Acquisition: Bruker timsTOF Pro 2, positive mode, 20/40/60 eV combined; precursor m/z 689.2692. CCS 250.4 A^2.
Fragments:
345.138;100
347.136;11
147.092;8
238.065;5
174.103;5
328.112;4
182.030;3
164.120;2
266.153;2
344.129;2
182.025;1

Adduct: [2M+H]+
Neutral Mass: 344.1307
Formula: C17H20N4O2S
Fragments: 238.065 C10H12N3O2S+; 174.103 C10H12N3+; 147.092 C9H11N2+
Smiles: c1cccc(-n2cc(NC3CCC(C#N)CC3)cn2)c1S(C)(=O)=O
